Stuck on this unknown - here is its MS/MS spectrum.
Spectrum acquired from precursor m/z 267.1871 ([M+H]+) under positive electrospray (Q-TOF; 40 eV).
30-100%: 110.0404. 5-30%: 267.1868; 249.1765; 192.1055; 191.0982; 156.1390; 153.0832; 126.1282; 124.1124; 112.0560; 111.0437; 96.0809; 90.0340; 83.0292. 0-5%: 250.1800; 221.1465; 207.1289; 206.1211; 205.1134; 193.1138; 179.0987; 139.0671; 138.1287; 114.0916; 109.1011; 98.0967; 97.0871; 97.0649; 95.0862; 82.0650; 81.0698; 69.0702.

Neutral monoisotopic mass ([M+H]+): 267.1871 - 1.0073 = 266.1798 Da
Mass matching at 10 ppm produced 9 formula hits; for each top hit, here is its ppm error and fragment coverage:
C15H23FN2O +1.4 ppm, 91%
C18H22N2 +5.7 ppm, 21%
C8H20F2N8 +7.2 ppm, 29%
C10H26N4O2S +8.2 ppm, 67%
Discriminating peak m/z 112.0560: C15H23FN2O explains as C6H7FN+; C10H26N4O2S has no candidate.
Fragment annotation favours C15H23FN2O, with a +1.4 ppm error and RDBE of 5.
Which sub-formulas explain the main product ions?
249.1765 C15H22FN2+, loss of water (H2O)
191.0982 C11H12FN2+, loss of C4H12O
156.1390 C9H18NO+, loss of C6H6FN
153.0832 C8H10FN2+, loss of C7H14O
126.1282 C8H16N+, loss of C7H8FNO
124.1124 C8H14N+, loss of C7H10FNO
112.0560 C6H7FN+, loss of C9H17NO
110.0404 C6H5FN+, loss of C9H19NO
96.0809 C6H10N+, loss of C9H14FNO
Fragment-to-structure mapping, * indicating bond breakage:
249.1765 *CC1(C(C)C)CCCN(Cc2cncc(F)c2)C1
191.0982 *C1(*)CCCN(Cc2cncc(F)c2)C1
156.1390 *N1CCCC(CO)(C(C)C)C1
126.1282 *N1CCCC(*)(C(C)C)C1
Record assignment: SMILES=CC(C)C1(CO)CCCN(Cc2cncc(F)c2)C1; formula=C15H23FN2O
